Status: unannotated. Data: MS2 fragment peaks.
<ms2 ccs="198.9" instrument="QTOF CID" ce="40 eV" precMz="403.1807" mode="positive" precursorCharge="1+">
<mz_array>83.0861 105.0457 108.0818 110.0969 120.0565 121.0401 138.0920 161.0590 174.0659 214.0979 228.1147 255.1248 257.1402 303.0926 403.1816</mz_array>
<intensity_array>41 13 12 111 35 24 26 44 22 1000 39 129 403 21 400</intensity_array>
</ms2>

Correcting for [M+H]+, the parent compound comes out at 403.1807 - 1.0073 = 402.1734 Da.
Formula: C20H26N4O3S, +2.1 ppm, RDBE 10 (one of 121 candidates at 10 ppm).
Fragment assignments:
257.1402 C14H17N4O+, loss of C6H10O2S
255.1248 C14H15N4O+, loss of C6H12O2S
228.1147 C13H14N3O+, loss of C7H13NO2S
214.0979 C12H12N3O+, loss of C8H15NO2S
120.0565 C6H6N3+, loss of C14H21NO3S
110.0969 C7H12N+, loss of C13H15N3O3S
83.0861 C6H11+, loss of C14H16N4O3S
Cleaved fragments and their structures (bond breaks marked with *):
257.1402 *N1CC2CCCC2(c2nc(-c3cccnc3)no2)C1
255.1248 *N1CC2CCCC2(c2nc(-c3cccnc3)no2)C1
214.0979 *C1CCCC1(*)c1nc(-c2cccnc2)no1
110.0969 *N1CC2CCCC2(*)C1
Final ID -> C1CCCC1CS(=O)(=O)N1CC2CCCC2(c2nc(-c3cccnc3)no2)C1 | C20H26N4O3S
